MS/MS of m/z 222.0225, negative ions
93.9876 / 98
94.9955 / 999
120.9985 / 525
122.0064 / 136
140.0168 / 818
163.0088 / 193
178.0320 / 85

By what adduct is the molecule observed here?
[M-H]-
Based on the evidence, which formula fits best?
C10H9NO3S
Determine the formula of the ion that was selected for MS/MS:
C10H8NO3S-
Suggested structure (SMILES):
CC1Sc2ccc(C(=O)O)cc2NC1=O
Name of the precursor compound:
2-methyl-3-oxo-3,4-dihydro-2H-1,4-benzothiazine-6-carboxylic acid
Instrument:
Orbitrap ID-X
Energy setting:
NCE 60
